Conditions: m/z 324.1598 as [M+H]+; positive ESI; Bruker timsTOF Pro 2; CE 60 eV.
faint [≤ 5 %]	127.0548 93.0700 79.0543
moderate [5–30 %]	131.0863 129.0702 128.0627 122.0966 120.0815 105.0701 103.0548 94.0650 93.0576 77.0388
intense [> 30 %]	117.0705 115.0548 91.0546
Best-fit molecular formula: C20H21NO3. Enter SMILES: CC(C(=O)O)c1cccc(NC(=O)CC2CCc3ccccc32)c1.
